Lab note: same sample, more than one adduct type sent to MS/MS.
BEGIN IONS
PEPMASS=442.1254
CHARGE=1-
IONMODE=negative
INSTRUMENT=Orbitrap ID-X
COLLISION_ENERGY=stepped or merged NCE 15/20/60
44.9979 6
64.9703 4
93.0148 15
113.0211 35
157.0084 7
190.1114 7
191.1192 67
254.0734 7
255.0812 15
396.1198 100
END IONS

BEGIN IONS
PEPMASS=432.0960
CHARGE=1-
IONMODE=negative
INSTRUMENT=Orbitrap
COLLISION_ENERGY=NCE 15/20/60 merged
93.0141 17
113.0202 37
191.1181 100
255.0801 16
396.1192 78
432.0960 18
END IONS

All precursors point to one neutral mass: 397.1272 from 442.1254 as [M+HCOO]-, 397.1266 from 432.0960 as [M+Cl]-.
FORMULA	C18H21F2N3O3S
FRAGMENTS	from the [M+HCOO]- precursor, 396.1198 C18H20F2N3O3S-; 255.0812 C11H15N2O3S-; 191.1192 C11H15N2O-; 113.0211 C6H3F2-; 93.0148 C6H2F-
SMILES	CC(C)CN1CCn2cc(S(=O)(=O)NCc3ccc(F)cc3F)cc2C1=O
